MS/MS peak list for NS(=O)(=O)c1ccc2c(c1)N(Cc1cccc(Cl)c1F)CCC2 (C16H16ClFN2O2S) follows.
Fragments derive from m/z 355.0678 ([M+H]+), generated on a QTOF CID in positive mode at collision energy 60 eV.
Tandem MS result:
104.0498; 3 / 107.0296; 17 / 108.0372; 9 / 116.9910; 7 / 117.0577; 22 / 129.0578; 5 / 130.0658; 40 / 131.0733; 25 / 132.0810; 26 / 143.0062; 100 / 147.0925; 4 / 211.0547; 75 / 274.0803; 3
